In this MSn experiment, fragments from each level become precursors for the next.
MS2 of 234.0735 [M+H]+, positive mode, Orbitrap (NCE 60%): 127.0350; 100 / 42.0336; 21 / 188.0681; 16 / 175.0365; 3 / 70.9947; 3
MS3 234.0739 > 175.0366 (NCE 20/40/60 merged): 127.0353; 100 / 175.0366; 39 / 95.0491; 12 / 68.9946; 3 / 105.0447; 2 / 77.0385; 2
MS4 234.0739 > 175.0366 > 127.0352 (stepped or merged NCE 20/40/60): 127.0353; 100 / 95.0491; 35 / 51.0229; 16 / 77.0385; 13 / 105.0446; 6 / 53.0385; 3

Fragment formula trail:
C10H11F3NO2+ -(C2H5NO)-> C8H6F3O+ -(CHFO)-> C7H5F2+
Provide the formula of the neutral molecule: C10H10F3NO2. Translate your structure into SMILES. FC(F)(F)c1ccc(C(NC)C(=O)O)cc1.
